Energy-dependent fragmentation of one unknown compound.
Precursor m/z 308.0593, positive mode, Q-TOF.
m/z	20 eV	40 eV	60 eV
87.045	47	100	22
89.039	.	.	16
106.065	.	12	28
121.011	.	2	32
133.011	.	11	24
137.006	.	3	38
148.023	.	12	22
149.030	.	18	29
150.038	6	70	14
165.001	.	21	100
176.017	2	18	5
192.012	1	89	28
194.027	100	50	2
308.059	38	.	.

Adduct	[M+H]+
Fragments	194.027 C9H8NO2S+; 192.012 C9H6NO2S+; 176.017 C9H6NOS+; 150.038 C8H8NS+; 149.030 C8H7NS+; 148.023 C8H6NS+; 133.011 C8H5S+; 87.045 C4H7O2+
Formula	C14H13NO5S
Smiles	O=C(O)c1cc2cc(NC(=O)C3COCCO3)ccc2s1
Name	5-(1,4-dioxane-2-amido)-1-benzothiophene-2-carboxylic acid
